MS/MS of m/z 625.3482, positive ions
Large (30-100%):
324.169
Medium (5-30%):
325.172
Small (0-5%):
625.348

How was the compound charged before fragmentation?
[2M+Na]+
Suggest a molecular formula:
C17H23N3O2
Annotate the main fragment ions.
324.169 C17H23N3NaO2+
Rings/DBs:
8
Instrument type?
Bruker timsTOF Pro 2
Which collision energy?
20 eV
Collision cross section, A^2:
251.0
